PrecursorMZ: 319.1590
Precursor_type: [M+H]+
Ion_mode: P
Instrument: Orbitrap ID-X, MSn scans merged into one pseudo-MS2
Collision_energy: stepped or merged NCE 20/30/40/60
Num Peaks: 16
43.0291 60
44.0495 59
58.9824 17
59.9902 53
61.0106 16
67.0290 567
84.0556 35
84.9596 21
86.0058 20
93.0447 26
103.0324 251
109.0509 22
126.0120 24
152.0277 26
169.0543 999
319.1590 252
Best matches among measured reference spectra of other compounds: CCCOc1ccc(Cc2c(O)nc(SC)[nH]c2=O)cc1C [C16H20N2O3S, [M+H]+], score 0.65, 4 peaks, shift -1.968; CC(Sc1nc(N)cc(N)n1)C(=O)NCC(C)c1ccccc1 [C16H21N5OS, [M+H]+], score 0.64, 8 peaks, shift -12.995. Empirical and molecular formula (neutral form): C16H22N4OS. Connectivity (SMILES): Cc1ccc(C(C)C)c(OCCSc2nc(N)cc(N)n2)c1.
